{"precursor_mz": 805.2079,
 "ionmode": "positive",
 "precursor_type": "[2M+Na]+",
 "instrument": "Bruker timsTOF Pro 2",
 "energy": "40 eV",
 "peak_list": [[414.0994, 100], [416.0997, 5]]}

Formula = C19H21NO6S
Precursor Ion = C38H42N2NaO12S2+
Rdbe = 10
